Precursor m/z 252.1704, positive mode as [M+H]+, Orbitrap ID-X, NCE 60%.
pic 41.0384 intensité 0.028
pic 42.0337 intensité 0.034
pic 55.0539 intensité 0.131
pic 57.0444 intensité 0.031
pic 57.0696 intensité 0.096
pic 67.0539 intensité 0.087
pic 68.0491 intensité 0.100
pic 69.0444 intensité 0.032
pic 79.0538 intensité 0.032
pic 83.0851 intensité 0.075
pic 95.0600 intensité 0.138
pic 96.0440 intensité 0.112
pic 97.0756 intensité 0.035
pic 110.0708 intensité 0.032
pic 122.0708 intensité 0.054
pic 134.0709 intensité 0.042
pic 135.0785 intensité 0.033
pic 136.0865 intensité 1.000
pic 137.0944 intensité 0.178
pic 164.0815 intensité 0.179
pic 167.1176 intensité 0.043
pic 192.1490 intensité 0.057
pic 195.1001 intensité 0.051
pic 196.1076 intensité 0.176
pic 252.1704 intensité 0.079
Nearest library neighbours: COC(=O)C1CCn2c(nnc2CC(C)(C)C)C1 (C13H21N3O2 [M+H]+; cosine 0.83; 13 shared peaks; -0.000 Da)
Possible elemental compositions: C13H21N3O2 (-1.0 ppm), C8H22ClN7 (+2.4 ppm)
Molecular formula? C13H21N3O2
Major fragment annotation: 196.1076 C9H14N3O2+; 192.1490 C11H18N3+; 164.0815 C8H10N3O+; 137.0944 C7H11N3+; 136.0865 C7H10N3+; 67.0539 C5H7+; 57.0696 C4H9+; 55.0539 C4H7+
SMILES: COC(=O)C1CCc2nnc(CC(C)(C)C)n2C1
